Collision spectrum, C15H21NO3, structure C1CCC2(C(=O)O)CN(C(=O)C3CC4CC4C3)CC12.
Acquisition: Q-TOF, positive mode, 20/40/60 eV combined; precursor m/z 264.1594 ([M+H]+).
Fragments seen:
> 30 %: 79.0544; 81.0699; 110.0968; 138.0917; 156.1026; 264.1599
5–30 %: 77.0387; 91.0544; 93.0703; 154.0870; 182.0815; 218.1546
≤ 5 %: 109.0652; 246.1510
